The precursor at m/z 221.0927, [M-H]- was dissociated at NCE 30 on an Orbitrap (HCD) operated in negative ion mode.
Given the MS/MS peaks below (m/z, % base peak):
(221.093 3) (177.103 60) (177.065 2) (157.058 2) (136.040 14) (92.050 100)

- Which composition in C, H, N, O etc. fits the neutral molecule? C11H14N2O3
- Canonical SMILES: CC(C)NC(=O)Nc1ccc(C(=O)O)cc1
